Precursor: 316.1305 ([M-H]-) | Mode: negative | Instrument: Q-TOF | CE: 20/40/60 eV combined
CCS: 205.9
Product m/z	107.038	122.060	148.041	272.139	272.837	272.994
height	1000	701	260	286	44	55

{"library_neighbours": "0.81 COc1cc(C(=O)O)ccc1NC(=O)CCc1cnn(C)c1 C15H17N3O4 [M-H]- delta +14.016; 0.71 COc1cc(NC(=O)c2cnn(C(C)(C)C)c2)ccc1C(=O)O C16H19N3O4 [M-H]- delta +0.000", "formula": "C16H19N3O4", "smiles": "COc1cc(NC(=O)Cc2ccn(C(C)C)n2)ccc1C(=O)O", "name": "2-methoxy-4-{2-[1-(propan-2-yl)-1H-pyrazol-3-yl]acetamido}benzoic acid"}
